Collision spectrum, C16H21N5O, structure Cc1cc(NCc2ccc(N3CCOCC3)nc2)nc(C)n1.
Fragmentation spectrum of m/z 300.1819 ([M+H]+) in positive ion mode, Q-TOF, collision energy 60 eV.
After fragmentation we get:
Product m/z: 77.039 79.054 80.050 85.052 92.050 94.065 104.051 105.058 106.066 107.061 119.062 120.069 121.053 132.069 146.084 177.103
Relative: 29 22 9 23 35 12 9 58 90 12 13 16 9 100 10 66
ion: [C6H5+] - [C5H6N+] - [C6H6N+] [C6H8N+] [C7H6N+] [C7H7N+] - [C6H7N2+] [C7H7N2+] [C7H8N2+] - [C8H8N2+] [C9H10N2+] [C10H13N2O+]
CCS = 182.5
